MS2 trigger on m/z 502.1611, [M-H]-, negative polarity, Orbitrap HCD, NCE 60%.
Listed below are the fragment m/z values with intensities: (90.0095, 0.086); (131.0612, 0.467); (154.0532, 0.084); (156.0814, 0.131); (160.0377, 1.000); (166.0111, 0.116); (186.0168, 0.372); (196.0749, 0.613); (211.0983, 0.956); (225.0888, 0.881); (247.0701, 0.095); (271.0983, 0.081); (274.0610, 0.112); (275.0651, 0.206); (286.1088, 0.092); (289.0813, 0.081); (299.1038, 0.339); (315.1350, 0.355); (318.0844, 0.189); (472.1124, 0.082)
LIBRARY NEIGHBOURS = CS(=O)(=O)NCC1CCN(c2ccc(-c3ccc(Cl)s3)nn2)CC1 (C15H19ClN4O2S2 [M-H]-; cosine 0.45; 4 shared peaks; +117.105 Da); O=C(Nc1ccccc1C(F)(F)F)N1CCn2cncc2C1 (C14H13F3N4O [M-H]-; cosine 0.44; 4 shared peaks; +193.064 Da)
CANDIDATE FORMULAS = C26H20F3N7O (+0.5 ppm), C16H26F5N9S2 (+2.2 ppm), C19H27ClFN7O6 (-2.3 ppm); 182 CHNOPSFCl formulas within 5 ppm
FORMULA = C26H20F3N7O
GROUPS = amide, aniline nitrogen, benzene ring, pyridine, pyrazole, pyrimidine, trifluoromethyl
SMILES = Cc1ccc(C(=O)Nc2cccc(C(F)(F)F)c2)cc1Nc1nc(-c2cccnc2)nc2nn(C)cc12
NAME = NVP-BHG712 isomer
